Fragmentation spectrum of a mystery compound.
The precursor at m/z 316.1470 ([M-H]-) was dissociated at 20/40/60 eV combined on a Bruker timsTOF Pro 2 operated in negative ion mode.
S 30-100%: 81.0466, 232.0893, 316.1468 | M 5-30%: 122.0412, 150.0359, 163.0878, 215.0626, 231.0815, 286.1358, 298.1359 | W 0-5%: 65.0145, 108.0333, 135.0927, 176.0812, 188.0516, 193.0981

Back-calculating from [M-H]-, 316.1470 + 1.0073 yields a neutral mass of 317.1543 Da.
10 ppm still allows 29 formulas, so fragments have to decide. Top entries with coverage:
C8H22F2N7O2P +0.7 ppm, 85%
C17H20FN3O2 +1.0 ppm, 94%
C9H24FN5O4S +3.1 ppm, 80%
Fragment-based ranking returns C17H20FN3O2; error = +1.0 ppm, RDBE = 9.
Explained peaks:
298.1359 C17H17FN3O-, loss of water (H2O)
286.1358 C16H17FN3O-, loss of formaldehyde (CH2O)
232.0893 C12H11FN3O-, loss of C5H8O
215.0626 C12H8FN2O-, loss of C5H11NO
193.0981 C10H13N2O2-, loss of C7H6FN
163.0878 C9H11N2O-, loss of C8H8FNO
150.0359 C8H5FNO-, loss of C9H14N2O
122.0412 C7H5FN-, loss of C10H14N2O2
108.0333 C5H4N2O-, loss of C12H15FNO
Spectrum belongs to N-[(3-fluorophenyl)methyl]-3-methyl-N-[(oxolan-2-yl)methyl]-1H-pyrazole-5-carboxamide (C17H20FN3O2); structure given as Cc1cc(C(=O)N(Cc2cccc(F)c2)CC2CCCO2)[nH]n1.
